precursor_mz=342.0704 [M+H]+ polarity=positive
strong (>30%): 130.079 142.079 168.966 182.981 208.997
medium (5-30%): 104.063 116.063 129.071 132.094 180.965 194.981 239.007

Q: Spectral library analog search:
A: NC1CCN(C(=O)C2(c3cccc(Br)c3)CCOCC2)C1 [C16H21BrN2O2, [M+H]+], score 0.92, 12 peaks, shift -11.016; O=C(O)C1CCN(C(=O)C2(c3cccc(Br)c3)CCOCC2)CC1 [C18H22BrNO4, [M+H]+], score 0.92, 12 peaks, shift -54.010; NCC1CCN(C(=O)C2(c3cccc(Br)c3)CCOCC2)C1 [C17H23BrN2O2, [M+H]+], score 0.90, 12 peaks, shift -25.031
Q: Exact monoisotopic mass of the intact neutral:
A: 341.0627
Q: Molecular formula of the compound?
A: C15H20BrNO3
Q: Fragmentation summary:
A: 208.997 C10H10Br+, 182.981 C8H8Br+, 168.966 C7H6Br+, 142.079 C11H10+, 130.079 C10H10+
Q: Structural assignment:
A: c1(Br)cccc(C2(C(=O)N(C)CCO)CCOCC2)c1
Q: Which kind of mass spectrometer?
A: Bruker timsTOF Pro 2
Q: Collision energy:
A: 40 eV
Q: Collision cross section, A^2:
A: 166.6
